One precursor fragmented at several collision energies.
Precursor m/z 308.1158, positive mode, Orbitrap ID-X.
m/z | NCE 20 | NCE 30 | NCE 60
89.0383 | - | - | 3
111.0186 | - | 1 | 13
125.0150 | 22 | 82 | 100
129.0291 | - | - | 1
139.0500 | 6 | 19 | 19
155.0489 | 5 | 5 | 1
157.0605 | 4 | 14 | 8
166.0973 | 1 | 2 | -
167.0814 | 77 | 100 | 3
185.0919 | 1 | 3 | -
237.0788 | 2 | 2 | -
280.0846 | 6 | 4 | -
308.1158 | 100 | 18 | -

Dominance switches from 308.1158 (C15H19ClN3O2+) to 125.0150 (C7H6Cl+) across the collision energy range.
1. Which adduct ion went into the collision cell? [M+H]+
2. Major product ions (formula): 167.0814 C8H11N2O2+, 139.0500 C6H7N2O2+, 125.0150 C7H6Cl+
3. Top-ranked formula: C15H18ClN3O2
4. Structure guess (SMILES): N(Cc1ccc(Cl)cc1)C(=O)c1cn(CC)nc1OCC
